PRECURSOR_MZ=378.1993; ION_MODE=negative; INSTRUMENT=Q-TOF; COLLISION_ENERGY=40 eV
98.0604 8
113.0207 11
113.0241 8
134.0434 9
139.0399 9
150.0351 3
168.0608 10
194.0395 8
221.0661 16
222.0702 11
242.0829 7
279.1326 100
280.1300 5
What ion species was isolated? [M-H]-. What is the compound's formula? C20H27F2N3O2. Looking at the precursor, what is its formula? C20H26F2N3O2-. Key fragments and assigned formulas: 279.1326 C15H17F2N2O-, 221.0661 C12H9F2NO-, 113.0207 C6H3F2-, 98.0604 C5H8NO-. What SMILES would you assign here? CC(C)CNC(=O)N1CCCC(C(=O)N2CCc3c(F)cc(F)cc3C2)C1. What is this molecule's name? 3-(5,7-difluoro-1,2,3,4-tetrahydroisoquinoline-2-carbonyl)-N-(2-methylpropyl)piperidine-1-carboxamide.
